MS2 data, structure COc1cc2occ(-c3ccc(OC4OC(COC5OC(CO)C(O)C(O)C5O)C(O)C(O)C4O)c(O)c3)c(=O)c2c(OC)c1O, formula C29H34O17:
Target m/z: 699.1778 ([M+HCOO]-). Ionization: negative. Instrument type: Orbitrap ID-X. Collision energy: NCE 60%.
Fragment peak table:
314.0415 100
299.0179 68
271.0235 22
255.0286 15
243.0289 7
227.0344 6
296.0310 5
199.0390 5
